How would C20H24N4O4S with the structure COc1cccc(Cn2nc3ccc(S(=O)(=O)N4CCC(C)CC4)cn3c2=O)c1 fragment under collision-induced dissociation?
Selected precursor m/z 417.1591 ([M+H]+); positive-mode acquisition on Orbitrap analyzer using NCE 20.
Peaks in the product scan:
98.0961 26 C6H12N+
121.0645 33 C8H9O+
272.1029 5
309.1016 8 C13H17N4O3S+
320.0699 5 C14H14N3O4S+
417.1589 100 C20H25N4O4S+
